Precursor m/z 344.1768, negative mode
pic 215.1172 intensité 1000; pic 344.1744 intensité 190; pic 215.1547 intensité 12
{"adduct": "[M-H]-", "neutral_mass": "345.1841", "candidate_formulas": "C22H23N3O (-0.1 ppm), C9H22F3N9O2 (-2.3 ppm), C12H29F2N5S2 (+2.4 ppm), C17H23F4N3 (+3.7 ppm), C11H26ClF2N7O (-4.2 ppm); 19 CHNOPSFCl formulas within 5 ppm", "formula": "C22H23N3O", "smiles": "CCCC(=O)N(Cc1cccc2[nH]ccc12)Cc1cccc2[nH]ccc12", "name": "N,N-bis(1H-indol-4-ylmethyl)butanamide", "instrument": "Orbitrap ID-X", "collision_energy": "NCE 20%"}
